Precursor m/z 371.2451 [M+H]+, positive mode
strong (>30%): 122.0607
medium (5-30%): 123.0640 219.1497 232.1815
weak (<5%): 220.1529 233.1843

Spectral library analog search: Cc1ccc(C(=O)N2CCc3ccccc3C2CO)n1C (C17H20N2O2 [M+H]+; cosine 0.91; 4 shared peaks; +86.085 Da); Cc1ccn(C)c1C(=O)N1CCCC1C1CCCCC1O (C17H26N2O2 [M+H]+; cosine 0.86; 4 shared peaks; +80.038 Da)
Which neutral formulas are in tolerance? C20H35ClN2O2 (-2.4 ppm), C21H30N4O2 (+2.6 ppm), C13H35ClN8S (-4.2 ppm), C26H30N2 (-8.3 ppm); 36 CHNOPSFCl formulas within 10 ppm
Suggest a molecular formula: C21H30N4O2
Write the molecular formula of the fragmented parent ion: C21H31N4O2+
Fragment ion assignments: 232.1815 C14H22N3+; 219.1497 C13H19N2O+; 122.0607 C7H8NO+
Rings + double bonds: 9
Structure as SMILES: Cc1c(C(=O)N(C)CC2CCCCN2C(=O)c2ccn(C)c2C)ccn1C
What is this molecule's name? N-{[(2S)-1-(1,2-dimethyl-1H-pyrrole-3-carbonyl)piperidin-2-yl]methyl}-N,1,2-trimethyl-1H-pyrrole-3-carboxamide
Instrument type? Bruker timsTOF Pro 2
Energy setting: 40 eV
CCS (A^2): 194.3
